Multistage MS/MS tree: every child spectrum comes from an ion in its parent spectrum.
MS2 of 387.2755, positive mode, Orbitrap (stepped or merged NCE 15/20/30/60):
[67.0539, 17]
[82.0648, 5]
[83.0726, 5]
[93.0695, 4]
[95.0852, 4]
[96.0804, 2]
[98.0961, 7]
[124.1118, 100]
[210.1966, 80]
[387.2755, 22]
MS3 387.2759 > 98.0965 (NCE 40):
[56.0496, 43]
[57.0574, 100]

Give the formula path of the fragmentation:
C22H35N4O2+ -(C16H23N3O2)-> C6H12N+
1. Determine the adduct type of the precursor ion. [M+H]+
2. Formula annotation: C22H34N4O2
3. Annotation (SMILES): COc1cccc(CCNC(=O)N2CCN(C3CC4CCC(C3)N4C)CC2)c1
